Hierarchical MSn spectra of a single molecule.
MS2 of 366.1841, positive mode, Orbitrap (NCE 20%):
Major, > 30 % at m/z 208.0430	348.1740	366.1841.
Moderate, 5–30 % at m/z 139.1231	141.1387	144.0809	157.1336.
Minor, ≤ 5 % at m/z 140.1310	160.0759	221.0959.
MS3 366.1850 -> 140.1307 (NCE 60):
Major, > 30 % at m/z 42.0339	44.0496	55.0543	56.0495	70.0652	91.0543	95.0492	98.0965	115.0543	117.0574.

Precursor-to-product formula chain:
C18H28N3O3S+ -(C10H12NO3S)-> C8H16N2+
adduct	[M+H]+
formula	C18H27N3O3S
smiles	Cc1c(S(=O)(=O)N2CCN(CC(C)(C)O)CC2)c2ccccc2n1C
